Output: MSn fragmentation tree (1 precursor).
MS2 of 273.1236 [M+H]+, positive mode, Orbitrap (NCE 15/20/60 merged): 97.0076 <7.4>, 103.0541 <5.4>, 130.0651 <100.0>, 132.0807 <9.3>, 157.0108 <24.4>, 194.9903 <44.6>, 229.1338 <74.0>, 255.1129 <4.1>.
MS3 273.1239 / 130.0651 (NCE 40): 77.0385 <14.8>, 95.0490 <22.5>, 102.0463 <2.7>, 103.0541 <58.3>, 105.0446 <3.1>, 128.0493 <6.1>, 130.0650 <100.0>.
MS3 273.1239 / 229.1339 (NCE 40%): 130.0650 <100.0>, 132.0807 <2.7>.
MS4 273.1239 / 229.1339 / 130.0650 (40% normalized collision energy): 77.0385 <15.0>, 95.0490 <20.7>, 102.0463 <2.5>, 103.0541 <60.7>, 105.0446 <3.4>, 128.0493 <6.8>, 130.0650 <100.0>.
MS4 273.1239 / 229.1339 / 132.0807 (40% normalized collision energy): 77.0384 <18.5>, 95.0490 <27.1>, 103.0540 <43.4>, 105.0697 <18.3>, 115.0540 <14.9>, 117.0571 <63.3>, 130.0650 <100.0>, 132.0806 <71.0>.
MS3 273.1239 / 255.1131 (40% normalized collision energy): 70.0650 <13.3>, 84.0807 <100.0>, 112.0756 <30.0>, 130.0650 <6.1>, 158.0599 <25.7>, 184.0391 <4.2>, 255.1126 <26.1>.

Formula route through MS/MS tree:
C15H17N2O3+, minus C6H9NO3 gives C9H8N+
C15H17N2O3+, minus CO2 gives C14H17N2O+, minus C5H9NO gives C9H8N+
C15H17N2O3+, minus CO2 gives C14H17N2O+, minus C5H7NO gives C9H10N+
C15H17N2O3+, minus H2O gives C15H15N2O2+
{"formula": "C15H16N2O3", "smiles": "O=C(O)c1cn(CC(=O)N2CCCC2)c2ccccc12"}
